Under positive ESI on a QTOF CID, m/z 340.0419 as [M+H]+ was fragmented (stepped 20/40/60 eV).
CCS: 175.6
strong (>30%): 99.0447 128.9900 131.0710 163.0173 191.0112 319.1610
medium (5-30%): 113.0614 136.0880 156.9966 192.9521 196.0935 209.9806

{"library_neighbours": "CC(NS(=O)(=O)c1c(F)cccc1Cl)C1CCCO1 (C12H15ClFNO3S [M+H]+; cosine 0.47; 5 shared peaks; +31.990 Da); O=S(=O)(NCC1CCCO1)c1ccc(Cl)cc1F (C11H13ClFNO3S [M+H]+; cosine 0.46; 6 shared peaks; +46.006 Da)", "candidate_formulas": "C12H15ClFNO5S (+0.8 ppm), C10H6FN7O6 (-5.1 ppm), C11H16ClFN3O2PS (-8.0 ppm), C13H5F4N5O2 (-9.8 ppm); 105 CHNOPSFCl formulas within 10 ppm", "formula": "C12H15ClFNO5S", "rdbe": "5", "smiles": "COC(=O)C(O)C(C)(C)NS(=O)(=O)c1cccc(Cl)c1F"}
